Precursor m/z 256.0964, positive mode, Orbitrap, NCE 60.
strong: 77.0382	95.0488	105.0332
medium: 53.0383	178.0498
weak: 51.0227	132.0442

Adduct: [M+H]+
Neutral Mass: 255.0895
Precursor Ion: C15H14NO3+
Formula: C15H13NO3
Rdbe: 10
Groups: carboxylic acid, ketone, benzene ring
Smiles: O=C(c1ccccc1)c1ccc2n1CCC2C(=O)O
Name: Ketorolac
